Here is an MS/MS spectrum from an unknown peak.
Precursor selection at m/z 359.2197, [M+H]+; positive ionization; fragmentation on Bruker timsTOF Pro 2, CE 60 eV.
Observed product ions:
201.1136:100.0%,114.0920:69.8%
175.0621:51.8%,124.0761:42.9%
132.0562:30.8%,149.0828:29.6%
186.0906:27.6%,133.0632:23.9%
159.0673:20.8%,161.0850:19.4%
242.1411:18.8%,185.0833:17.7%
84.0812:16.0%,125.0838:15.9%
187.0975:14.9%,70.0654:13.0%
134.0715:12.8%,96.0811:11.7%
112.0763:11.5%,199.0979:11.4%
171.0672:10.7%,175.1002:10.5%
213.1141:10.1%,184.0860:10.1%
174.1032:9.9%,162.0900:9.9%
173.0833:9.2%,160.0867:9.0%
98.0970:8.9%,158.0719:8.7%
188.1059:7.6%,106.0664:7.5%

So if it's [M+H]+, the molecule itself is 359.2197 - 1.0073 = 358.2124 Da.
The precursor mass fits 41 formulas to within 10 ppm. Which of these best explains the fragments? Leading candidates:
C18H26N6O2 +2.0 ppm, 100%
C17H30N2O6 +5.7 ppm, 86%
C13H24F2N10 -8.2 ppm, 90%
C23H26N4 -9.3 ppm, 88%
Fragments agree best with C18H26N6O2, which has 9 rings plus double bonds and a +2.0 ppm error.
Can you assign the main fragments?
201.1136 C11H13N4+, loss of C7H14N2O2
175.0621 C8H7N4O+, loss of C10H20N2O
159.0673 C8H7N4+, loss of C10H20N2O2
149.0828 C7H9N4+, loss of C11H18N2O2
132.0562 C7H6N3+, loss of C11H21N3O2
124.0761 C7H10NO+, loss of C11H17N5O
114.0920 C6H12NO+, loss of C12H15N5O
The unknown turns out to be 3-({1-methyl-1H-pyrazolo[3,4-b]pyridin-4-yl}amino)-1-[2-(morpholin-4-yl)ethyl]piperidin-2-one; its formula is C18H26N6O2 and its SMILES is Cn1ncc2c(NC3CCCN(CCN4CCOCC4)C3=O)ccnc21.
